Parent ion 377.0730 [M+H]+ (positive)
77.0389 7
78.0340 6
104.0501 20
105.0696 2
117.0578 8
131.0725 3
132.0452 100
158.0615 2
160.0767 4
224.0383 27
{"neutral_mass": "376.0648", "candidate_formulas": "C18H17ClN2O3S (+2.3 ppm), C22H17O2PS (-7.9 ppm), C12H22ClO9P (-8.7 ppm); 176 CHNOPSFCl formulas within 10 ppm", "formula": "C18H17ClN2O3S", "fragments": "224.0383 C10H10NO3S+, 132.0452 C8H6NO+, 117.0578 C8H7N+, 104.0501 C7H6N+, 77.0389 C6H5+", "diagnostic_ions": "77.0389 = phenyl", "smiles": "O=C(c1ccc(N2CCCS2(=O)=O)cc1)N1CCc2c(Cl)cccc21", "instrument": "Bruker timsTOF Pro 2", "collision_energy": "60 eV", "ccs": "190.1"}
